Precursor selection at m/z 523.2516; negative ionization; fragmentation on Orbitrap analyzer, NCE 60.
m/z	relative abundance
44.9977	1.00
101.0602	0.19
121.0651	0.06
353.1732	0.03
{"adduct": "[M+HCOO]-", "formula": "C27H36F2O5", "class": "Lipids and lipid-like molecules > Steroids and steroid derivatives > Pregnane steroids", "smiles": "CCCCC(=O)OCC(=O)C1C(C)CC2C3CC(F)C4=CC(=O)C=CC4(C)C3(F)C(O)CC21C", "name": "diflucortolone valerate"}
